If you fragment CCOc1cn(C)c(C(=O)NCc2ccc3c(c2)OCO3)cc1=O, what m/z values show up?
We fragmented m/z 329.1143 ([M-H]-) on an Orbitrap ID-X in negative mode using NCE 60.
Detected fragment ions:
mz,intensity,formula
78.035,175,C5H4N-
94.030,431,C5H4NO-
96.045,999,C5H6NO-
106.030,256,C6H4NO-
109.017,399,
122.025,705,C6H4NO2-
123.032,547,C6H5NO2-
124.040,356,C6H6NO2-
